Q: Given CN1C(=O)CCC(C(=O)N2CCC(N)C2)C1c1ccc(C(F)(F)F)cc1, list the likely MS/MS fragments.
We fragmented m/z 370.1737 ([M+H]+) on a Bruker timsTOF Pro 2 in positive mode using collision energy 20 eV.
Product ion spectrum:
MZ:113.0715; int:10.5; ion:C5H9N2O+,
MZ:183.1138; int:60.7; ion:C9H15N2O2+,
MZ:188.0691; int:64.0; ion:C9H9F3N+,
MZ:243.1111; int:6.2; ion:C12H14F3N2+,
MZ:258.1106; int:2.2; ion:C13H15F3NO+,
MZ:284.0902; int:3.8; ion:C14H13F3NO2+,
MZ:339.1330; int:6.8; ion:C17H18F3N2O2+,
MZ:370.1744; int:100.0; ion:C18H23F3N3O2+
